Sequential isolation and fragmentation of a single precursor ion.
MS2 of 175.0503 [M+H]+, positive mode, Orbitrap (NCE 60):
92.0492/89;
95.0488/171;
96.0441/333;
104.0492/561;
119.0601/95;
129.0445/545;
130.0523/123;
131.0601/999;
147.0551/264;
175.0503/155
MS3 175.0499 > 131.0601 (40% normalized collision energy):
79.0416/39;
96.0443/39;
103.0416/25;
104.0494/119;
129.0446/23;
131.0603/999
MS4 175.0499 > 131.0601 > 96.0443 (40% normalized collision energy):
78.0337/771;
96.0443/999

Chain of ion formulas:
C9H7N2O2+ -(CO2)-> C8H7N2+
1. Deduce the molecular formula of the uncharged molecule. C9H6N2O2
2. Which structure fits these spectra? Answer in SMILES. O=C(O)c1cnc2cnccc2c1
3. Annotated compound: 1,7-NAPHTHYRIDINE-3-CARBOXYLIC ACID
